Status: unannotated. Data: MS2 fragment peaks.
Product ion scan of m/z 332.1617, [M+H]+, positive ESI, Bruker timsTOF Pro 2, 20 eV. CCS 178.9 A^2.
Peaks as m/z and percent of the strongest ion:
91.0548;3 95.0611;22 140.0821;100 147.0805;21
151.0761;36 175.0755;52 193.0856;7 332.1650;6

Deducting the [M+H]+ adduct from the precursor gives 332.1617 - 1.0073 = 331.1544 Da.
Even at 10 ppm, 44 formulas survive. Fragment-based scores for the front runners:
C10H21N9O2S +1.6 ppm, 100%
C17H21N3O4 +3.7 ppm, 100%
C11H22N7O3P +6.8 ppm, 100%
Coverage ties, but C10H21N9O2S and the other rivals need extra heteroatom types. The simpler C17H21N3O4 is right (+3.7 ppm; RDBE 9).
Observed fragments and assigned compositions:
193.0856 C11H13O3+, loss of C6H9N3O
175.0755 C11H11O2+, loss of C6H11N3O2
151.0761 C9H11O2+, loss of C8H11N3O2
147.0805 C10H11O+, loss of C7H11N3O3
140.0821 C6H10N3O+, loss of C11H12O3
95.0611 C5H7N2+, loss of C12H15NO4
91.0548 C7H7+, loss of C10H15N3O4
Annotation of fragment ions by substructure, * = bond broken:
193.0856 *C(C)(CC(=O)O)c1cccc(OC)c1
175.0755 *C(=O)CC(*)(C)c1cccc(OC)c1
147.0805 *CC(*)(C)c1cccc(OC)c1
140.0821 *NC(=O)C(C)n1cccn1
Identity: 3-(3-methoxyphenyl)-3-[2-(1H-pyrazol-1-yl)propanamido]butanoic acid, C17H21N3O4, structure COc1cccc(C(C)(CC(=O)O)NC(=O)C(C)n2cccn2)c1.
